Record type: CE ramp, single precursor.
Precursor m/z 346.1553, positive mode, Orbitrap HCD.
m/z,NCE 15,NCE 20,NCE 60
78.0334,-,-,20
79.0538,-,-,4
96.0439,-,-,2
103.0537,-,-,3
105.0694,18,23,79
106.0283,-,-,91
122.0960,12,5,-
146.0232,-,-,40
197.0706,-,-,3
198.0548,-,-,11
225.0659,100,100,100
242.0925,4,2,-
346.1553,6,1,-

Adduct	[M+H]+
Formula	C21H19N3O2
Smiles	CC(NC(=O)c1ccccc1NC(=O)c1cccnc1)c1ccccc1
